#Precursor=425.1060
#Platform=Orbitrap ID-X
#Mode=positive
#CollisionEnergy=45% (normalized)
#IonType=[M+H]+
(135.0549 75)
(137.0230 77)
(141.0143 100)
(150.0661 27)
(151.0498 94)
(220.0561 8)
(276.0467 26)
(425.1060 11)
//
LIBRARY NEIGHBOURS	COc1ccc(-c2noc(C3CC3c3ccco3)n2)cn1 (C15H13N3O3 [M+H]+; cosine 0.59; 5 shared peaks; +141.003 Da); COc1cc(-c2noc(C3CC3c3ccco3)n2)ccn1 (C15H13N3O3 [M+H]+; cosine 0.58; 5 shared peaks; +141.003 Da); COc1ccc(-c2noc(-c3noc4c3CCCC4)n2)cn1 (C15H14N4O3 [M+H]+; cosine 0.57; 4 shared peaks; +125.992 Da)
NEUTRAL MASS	424.0983
CANDIDATE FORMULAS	C14H20ClF2N6O3P (-0.9 ppm), C21H14F2N4O4 (+1.0 ppm), C24H16N4O2S (-1.6 ppm), C10H17ClF4N8O4 (-2.4 ppm), C13H18F2N6O6S (+2.5 ppm); 134 CHNOPSFCl formulas within 5 ppm
FORMULA	C21H14F2N4O4
PRECURSOR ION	C21H15F2N4O4+
FRAGMENTS	150.0661 C7H8N3O+, 141.0143 C7H3F2O+, 135.0549 C7H7N2O+
SMILES	COc1ccc(-c2noc(-c3ccc(NC(=O)c4cc(F)cc(F)c4)cc3O)n2)cn1
